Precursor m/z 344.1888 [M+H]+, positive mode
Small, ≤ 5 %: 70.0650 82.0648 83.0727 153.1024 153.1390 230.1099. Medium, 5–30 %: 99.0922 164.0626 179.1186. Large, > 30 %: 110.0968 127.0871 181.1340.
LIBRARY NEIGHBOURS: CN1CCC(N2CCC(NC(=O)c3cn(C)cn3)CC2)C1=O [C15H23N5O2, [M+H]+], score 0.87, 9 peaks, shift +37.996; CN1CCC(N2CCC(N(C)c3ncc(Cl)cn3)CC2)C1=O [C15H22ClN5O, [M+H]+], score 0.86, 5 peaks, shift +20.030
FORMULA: C18H22FN5O
FRAGMENTS: 181.1340 C10H17N2O+, 127.0871 C6H11N2O+, 110.0968 C7H12N+
GROUPS: lactam, tertiary amine, benzene ring, piperidine, pyrimidine, aryl fluoride
SMILES: CN1CCC(N2CCC(Nc3ncnc4ccc(F)cc34)CC2)C1=O
INSTRUMENT: Bruker timsTOF Pro 2
COLLISION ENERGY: 40 eV
CCS: 178.2
